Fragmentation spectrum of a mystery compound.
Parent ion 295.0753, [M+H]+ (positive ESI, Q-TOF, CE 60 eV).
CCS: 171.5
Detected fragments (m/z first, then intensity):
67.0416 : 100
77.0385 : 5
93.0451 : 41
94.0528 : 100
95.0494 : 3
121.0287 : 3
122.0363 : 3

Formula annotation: C13H14N2O4S
Suggested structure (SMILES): O=S(=O)(Nc1cccnc1)c1ccc(OC)c(OC)c1
Name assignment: 3,4-dimethoxy-N-(pyridin-3-yl)benzene-1-sulfonamide
